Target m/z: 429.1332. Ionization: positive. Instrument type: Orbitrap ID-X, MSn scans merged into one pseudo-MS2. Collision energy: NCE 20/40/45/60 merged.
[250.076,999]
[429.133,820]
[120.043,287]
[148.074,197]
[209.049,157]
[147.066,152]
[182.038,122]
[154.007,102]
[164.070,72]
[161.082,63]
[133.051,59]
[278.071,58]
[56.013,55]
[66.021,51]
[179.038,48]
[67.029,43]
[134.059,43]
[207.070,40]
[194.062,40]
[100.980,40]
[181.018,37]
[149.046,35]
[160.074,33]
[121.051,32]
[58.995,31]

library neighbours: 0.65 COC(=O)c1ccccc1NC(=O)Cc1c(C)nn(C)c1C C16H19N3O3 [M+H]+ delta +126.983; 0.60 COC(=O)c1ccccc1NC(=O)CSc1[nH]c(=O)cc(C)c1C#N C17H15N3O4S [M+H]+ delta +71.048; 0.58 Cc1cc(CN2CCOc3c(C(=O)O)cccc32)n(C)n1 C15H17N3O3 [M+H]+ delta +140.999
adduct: [M+H]+
candidate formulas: C19H20N6O4S (-1.8 ppm), C13H22ClF5N4O4 (+2.2 ppm), C19H22F6O2S (+3.4 ppm); 126 CHNOPSFCl formulas within 5 ppm
formula: C19H20N6O4S
precursor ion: C19H21N6O4S+
smiles: O=C(Cn1nc2c(N3CCSCC3)nccn2c1=O)Nc1ccc2c(c1)OCCO2
